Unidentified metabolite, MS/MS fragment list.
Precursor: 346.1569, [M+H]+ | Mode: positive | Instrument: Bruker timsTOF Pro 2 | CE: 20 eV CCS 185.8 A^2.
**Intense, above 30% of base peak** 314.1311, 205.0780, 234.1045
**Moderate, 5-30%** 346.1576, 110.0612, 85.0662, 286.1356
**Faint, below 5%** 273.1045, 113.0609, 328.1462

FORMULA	C18H20FN3O3
SMILES	COC1(C(=O)N2CC(C)(c3nnc(-c4cccc(F)c4)o3)C2)CCC1
NAME	2-(3-fluorophenyl)-5-[1-(1-methoxycyclobutanecarbonyl)-3-methylazetidin-3-yl]-1,3,4-oxadiazole
